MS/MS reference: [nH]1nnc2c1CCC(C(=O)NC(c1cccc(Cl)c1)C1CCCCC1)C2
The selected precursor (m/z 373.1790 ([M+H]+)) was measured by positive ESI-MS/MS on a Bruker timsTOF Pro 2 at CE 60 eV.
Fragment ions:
77.0392   6 "C6H5+"; 79.0545   4 "C6H7+"; 89.0390   8 "C7H5+"; 94.0658   8; 99.0001   4; 103.0547   7 "C8H7+"; 125.0156   100 "C7H6Cl+"; 139.0312   6 "C8H8Cl+"
